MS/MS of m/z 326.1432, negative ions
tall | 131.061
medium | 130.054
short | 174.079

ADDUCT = [M-H]-
FORMULA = C17H18FN5O
SMILES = Cc1ccc(-n2nnnc2NCC(OC)c2ccc(F)cc2)cc1
INSTRUMENT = Bruker timsTOF Pro 2
COLLISION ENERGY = 60 eV
CCS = 179.7
